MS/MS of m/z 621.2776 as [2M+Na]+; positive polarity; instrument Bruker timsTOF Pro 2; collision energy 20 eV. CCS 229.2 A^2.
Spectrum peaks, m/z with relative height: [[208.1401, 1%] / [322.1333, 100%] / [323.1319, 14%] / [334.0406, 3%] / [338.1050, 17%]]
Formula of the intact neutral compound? C17H18FN3O.
